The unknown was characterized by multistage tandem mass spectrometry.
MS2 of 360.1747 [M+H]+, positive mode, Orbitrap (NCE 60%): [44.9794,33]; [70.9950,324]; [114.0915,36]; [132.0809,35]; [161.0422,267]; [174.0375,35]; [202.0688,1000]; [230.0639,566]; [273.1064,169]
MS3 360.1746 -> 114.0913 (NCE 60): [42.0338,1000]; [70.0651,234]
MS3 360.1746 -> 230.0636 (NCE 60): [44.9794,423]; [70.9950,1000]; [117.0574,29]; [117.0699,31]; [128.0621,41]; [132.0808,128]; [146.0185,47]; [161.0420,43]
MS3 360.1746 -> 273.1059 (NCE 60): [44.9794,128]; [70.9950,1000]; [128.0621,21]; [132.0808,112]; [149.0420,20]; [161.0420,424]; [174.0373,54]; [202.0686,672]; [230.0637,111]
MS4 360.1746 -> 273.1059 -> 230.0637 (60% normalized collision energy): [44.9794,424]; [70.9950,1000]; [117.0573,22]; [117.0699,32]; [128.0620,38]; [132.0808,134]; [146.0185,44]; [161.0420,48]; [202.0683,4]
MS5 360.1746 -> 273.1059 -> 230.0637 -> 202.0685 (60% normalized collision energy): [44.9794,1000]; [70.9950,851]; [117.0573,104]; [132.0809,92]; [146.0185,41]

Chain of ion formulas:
C19H26N3O2S+ -(C13H14N2OS)-> C6H12NO+
C19H26N3O2S+ -(C6H14N2O)-> C13H12NOS+
C19H26N3O2S+ -(C4H9NO)-> C15H17N2OS+ -(C2H5N)-> C13H12NOS+ -(CO)-> C12H12NS+
Q: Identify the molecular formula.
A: C19H25N3O2S
Q: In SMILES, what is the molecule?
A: c1(-c2nc(C)c(C(=O)NCCN3CCOCC3)s2)ccc(CC)cc1
